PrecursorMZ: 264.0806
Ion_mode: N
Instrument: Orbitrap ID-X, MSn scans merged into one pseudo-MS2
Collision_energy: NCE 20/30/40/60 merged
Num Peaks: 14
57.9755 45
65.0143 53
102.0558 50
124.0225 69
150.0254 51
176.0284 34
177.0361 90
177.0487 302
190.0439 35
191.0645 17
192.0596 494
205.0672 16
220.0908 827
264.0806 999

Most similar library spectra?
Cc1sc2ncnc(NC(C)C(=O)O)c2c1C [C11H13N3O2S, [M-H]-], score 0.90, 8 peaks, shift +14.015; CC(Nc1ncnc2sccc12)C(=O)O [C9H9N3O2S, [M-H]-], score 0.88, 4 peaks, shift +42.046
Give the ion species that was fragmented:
[M-H]-
MolecularFormula:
C12H15N3O2S
Does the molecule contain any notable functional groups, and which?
carboxylic acid, thiophene, pyrimidine
Which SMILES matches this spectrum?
Cc1nc(NC(C)C(=O)O)c2c(C)c(C)sc2n1
